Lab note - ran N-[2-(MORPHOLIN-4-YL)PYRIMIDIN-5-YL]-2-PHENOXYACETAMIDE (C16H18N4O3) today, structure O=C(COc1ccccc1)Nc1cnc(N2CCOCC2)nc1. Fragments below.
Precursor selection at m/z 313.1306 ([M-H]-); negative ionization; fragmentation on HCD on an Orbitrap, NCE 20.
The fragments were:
strong (>30%): 255.124 [C14H15N4O-] 313.130 [C16H17N4O3-]
medium (5-30%): 93.034 [C6H5O-] 180.077
